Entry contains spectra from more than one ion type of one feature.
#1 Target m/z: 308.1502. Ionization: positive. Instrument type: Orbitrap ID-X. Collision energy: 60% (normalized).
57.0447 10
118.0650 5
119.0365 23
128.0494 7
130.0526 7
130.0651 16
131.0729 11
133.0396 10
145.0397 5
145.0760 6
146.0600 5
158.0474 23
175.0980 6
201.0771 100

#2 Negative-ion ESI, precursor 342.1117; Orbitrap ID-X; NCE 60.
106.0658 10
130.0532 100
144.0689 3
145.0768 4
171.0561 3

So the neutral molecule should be 307.1429 from 308.1502 as [M+H]+, 307.1423 from 342.1117 as [M+Cl]-.
Q: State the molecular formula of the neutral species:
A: C17H17N5O
Q: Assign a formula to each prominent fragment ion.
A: from the [M+Cl]- precursor, 130.0532 C8H6N2-, 106.0658 C7H8N-
Q: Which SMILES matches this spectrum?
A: Cc1cn(-c2ccc(NC(=O)Nc3ccccc3C)cc2)nn1
Q: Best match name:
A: DDX3-IN-1
